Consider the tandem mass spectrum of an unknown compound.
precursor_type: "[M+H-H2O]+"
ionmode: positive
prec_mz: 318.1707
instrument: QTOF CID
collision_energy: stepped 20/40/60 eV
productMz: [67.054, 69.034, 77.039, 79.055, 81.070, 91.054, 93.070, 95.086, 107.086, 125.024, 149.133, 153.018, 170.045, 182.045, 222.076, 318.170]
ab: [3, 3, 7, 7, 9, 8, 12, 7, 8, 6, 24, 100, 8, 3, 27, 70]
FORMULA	C18H25NO5
SMILES	COC(=O)c1ccc(C(=O)N2CCCC2C2CC(C)CCC2O)o1
